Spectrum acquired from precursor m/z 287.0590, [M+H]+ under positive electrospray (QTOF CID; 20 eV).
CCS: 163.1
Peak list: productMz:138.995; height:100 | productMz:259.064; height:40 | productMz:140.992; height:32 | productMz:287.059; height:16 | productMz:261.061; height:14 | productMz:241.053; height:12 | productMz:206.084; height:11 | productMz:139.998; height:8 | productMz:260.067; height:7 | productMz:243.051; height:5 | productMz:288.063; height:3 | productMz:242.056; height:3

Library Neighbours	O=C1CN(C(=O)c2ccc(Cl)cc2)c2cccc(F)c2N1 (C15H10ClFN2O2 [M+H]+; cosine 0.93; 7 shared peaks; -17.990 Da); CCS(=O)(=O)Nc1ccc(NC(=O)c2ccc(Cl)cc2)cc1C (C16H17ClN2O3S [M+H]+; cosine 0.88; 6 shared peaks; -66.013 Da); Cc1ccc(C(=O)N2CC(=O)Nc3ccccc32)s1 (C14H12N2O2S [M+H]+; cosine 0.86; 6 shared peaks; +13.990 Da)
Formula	C15H11ClN2O2
Neutral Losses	CO (carbon monoxide) to 259.064
Smiles	O=C1CN(C(=O)c2ccc(Cl)cc2)c2ccccc2N1
